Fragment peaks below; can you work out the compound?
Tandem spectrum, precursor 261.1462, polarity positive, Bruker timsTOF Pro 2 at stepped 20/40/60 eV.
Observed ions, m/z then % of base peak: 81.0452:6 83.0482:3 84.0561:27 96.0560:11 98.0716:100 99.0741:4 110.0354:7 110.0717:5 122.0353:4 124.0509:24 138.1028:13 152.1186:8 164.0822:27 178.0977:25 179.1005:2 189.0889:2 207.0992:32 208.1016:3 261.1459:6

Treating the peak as [M+H]+ leaves a neutral of 261.1462 - 1.0073 = 260.1389 Da.
Formula: C12H16N6O, +1.4 ppm, RDBE 8 (one of 14 candidates at 10 ppm).
Top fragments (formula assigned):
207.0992 C8H11N6O+, loss of C4H6
164.0822 C8H10N3O+, loss of C4H7N3
138.1028 C7H12N3+, loss of C5H5N3O
124.0509 C5H6N3O+, loss of C7H11N3
110.0354 C4H4N3O+, loss of C8H13N3
98.0716 C4H8N3+, loss of C8H9N3O
96.0560 C4H6N3+, loss of C8H11N3O
84.0561 C3H6N3+, loss of C9H11N3O
81.0452 C4H5N2+, loss of C8H12N4O
Substructure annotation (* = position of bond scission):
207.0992 *n1nccc1NC(=O)Nc1ccn(C)n1
164.0822 *C(=O)Nc1ccnn1CC1CC1
138.1028 *Nc1ccnn1CC1CC1
124.0509 *C(=O)Nc1ccn(C)n1
Structure: Cn1ccc(NC(=O)Nc2ccnn2CC2CC2)n1 (C12H16N6O).
